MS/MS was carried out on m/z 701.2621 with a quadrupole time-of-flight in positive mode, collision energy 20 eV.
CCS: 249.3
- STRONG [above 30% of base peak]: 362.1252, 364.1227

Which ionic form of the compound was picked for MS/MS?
[2M+Na]+
Deduce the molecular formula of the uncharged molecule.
C16H22ClN3O3
What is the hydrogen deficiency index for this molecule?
7
